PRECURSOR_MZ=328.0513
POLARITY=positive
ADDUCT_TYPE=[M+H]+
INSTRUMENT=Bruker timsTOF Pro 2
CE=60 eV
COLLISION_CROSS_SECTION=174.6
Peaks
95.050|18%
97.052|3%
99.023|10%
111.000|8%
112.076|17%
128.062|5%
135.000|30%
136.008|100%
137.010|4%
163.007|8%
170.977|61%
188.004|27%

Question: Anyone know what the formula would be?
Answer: C15H15Cl2NO3
Question: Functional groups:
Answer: carboxylic acid, amide, benzene ring, aryl chloride
Question: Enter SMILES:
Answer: CC(NC(=O)C1CC12CC2)(C(=O)O)c1ccc(Cl)c(Cl)c1
